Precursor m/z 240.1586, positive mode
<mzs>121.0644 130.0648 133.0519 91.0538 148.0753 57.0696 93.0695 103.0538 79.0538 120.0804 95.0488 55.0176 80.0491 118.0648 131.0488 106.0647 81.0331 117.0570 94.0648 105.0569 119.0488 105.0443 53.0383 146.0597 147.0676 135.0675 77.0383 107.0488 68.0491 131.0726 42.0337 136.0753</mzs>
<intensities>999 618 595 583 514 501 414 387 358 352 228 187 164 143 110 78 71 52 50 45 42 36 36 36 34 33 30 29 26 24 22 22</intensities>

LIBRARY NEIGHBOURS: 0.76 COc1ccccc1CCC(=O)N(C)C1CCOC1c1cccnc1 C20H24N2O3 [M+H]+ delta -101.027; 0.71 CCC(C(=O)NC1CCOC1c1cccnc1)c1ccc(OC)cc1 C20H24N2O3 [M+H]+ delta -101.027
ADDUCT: [M+H]+
NEUTRAL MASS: 239.1521
FORMULA: C13H21NO3
FRAGMENTS: 148.0753 C9H10NO+, 133.0519 C8H7NO+, 130.0648 C9H8N+, 121.0644 C8H9O+, 91.0538 C7H7+
CLASS: Benzenoids > Benzene and substituted derivatives > Benzyl alcohols
NAME: Salbutamol
SMILES: CC(C)(C)NCC(O)c1ccc(O)c(CO)c1
INSTRUMENT: Orbitrap ID-X
COLLISION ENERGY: 60% (normalized)
